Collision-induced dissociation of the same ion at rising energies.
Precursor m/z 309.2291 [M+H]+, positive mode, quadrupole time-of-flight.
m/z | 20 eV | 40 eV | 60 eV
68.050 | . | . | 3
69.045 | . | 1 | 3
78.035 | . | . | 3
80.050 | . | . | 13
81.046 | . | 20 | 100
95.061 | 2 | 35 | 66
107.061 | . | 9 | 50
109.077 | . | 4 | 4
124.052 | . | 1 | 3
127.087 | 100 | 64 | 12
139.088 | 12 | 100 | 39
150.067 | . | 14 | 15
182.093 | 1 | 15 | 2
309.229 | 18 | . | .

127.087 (C6H11N2O+) dominates at low energy and 81.046 (C4H5N2+) at high energy.
- Composition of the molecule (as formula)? C16H28N4O2
- Any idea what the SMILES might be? COCCn1cc(CNC(=O)NC2CCC(C)CC2C)cn1
